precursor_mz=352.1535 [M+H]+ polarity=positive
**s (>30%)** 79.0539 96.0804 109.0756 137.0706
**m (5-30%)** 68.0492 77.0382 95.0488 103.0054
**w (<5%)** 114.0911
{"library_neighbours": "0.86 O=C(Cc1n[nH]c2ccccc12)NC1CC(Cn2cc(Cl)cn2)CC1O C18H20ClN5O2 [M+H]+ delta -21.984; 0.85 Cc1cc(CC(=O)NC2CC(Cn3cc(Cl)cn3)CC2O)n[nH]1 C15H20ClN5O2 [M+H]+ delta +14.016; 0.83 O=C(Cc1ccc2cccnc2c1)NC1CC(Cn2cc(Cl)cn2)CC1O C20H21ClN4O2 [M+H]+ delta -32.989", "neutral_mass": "351.1462", "formula": "C16H22ClN5O2", "fragments": "137.0706 C7H9N2O+, 109.0756 C6H9N2+, 96.0804 C6H10N+, 95.0488 C6H7O+, 79.0539 C6H7+", "rdbe": "8", "smiles": "Cc1cc(CC(=O)NC2CC(Cn3cc(Cl)cn3)CC2O)n(C)n1", "instrument": "Orbitrap ID-X", "collision_energy": "NCE 60"}
